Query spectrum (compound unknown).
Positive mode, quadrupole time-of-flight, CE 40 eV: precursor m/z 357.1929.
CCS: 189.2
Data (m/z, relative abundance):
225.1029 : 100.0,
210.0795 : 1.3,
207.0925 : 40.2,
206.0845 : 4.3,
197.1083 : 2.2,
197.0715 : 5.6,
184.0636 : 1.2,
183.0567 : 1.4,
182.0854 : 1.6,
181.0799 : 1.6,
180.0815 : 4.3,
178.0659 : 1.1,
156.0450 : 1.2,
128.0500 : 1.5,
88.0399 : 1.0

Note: [M+H]+ assumed; M = 357.1929 - 1.0073 = 356.1856 Da.
50 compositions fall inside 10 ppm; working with C19H24N4O3 (+2.2 ppm; RDBE 10).
Explaining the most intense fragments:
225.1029 C14H13N2O+, loss of C5H12N2O2
207.0925 C14H11N2+, loss of C5H14N2O3
206.0845 C14H10N2+, loss of C5H15N2O3
197.0715 C12H9N2O+, loss of C7H16N2O2
180.0815 C13H10N+, loss of C6H15N3O3
The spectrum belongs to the C19H24N4O3 compound CCOC(=O)NCCNC(=O)c1cc2ccccc2nc1N1CCCC1.
